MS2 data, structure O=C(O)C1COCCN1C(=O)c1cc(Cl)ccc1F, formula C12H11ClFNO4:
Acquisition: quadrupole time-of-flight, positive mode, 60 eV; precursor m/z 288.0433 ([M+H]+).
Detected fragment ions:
74.015 ... 4; 93.015 ... 8; 108.985 ... 39; 128.991 ... 100; 156.986 ... 35; 156.997 ... 13
Ion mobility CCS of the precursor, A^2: 157.8
